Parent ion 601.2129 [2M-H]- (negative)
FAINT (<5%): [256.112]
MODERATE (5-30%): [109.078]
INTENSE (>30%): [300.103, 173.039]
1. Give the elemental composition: C12H19N3O4S
2. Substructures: carboxylic acid; sulfonamide; pyrrolidine; imidazole
3. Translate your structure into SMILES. CC(C)c1nc(S(=O)(=O)N2C(C)CCC2C(=O)O)c[nH]1
4. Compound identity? rac-(2R,5R)-5-methyl-1-{[2-(propan-2-yl)-1H-imidazol-4-yl]sulfonyl}pyrrolidine-2-carboxylic acid
5. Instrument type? Bruker timsTOF Pro 2
6. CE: 40 eV
7. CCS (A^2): 237.8
